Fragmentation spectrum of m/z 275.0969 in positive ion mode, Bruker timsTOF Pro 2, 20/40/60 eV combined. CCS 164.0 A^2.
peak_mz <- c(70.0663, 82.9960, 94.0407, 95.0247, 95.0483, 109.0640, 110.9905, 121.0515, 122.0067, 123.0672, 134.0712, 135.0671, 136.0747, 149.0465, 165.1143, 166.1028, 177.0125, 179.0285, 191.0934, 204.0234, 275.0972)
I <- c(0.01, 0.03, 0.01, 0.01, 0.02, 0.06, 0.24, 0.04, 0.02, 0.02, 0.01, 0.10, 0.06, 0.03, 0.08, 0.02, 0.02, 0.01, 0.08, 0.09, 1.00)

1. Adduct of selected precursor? [M+H]+
2. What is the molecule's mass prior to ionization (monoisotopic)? 274.0888
3. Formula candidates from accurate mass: C9H17ClF2N2O3 (+0.2 ppm), C14H20Cl2O (+1.8 ppm), C13H14N4OS (+2.9 ppm), C14H15N2O2P (+9.2 ppm); 32 CHNOPSFCl formulas within 10 ppm
4. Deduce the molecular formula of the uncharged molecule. C13H14N4OS
5. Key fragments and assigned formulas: 204.0234 C9H6N3OS+; 135.0671 C6H7N4+; 110.9905 C5H3OS+
6. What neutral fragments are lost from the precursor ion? C4H9N (pyrrolidine) to 204.0234
7. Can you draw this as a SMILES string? C1CCN(c2ncncc2NC(=O)c2ccsc2)C1
